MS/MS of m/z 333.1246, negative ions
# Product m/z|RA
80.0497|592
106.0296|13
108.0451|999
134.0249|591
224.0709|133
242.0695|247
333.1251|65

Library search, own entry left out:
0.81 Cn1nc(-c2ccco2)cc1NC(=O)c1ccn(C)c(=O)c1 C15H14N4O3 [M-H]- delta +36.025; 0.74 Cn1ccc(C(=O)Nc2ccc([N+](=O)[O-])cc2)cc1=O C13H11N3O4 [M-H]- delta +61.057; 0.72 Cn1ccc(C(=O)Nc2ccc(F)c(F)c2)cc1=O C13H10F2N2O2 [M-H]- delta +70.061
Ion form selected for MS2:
[M-H]-
Exact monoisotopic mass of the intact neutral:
334.1317
Formulas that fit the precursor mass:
C20H18N2O3 (+0.4 ppm), C15H18F4N2O2 (+4.3 ppm), C10H21F3N4O3S (+9.7 ppm); 65 CHNOPSFCl formulas within 10 ppm
What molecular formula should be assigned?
C20H18N2O3
Which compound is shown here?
1-methyl-N-[4-(4-methylphenoxy)phenyl]-2-oxo-1,2-dihydropyridine-4-carboxamide
Output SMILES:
O=c1cc(C(=O)Nc2ccc(Oc3ccc(C)cc3)cc2)ccn1C
MS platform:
Bruker timsTOF Pro 2
CE:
40 eV
CCS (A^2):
204.9
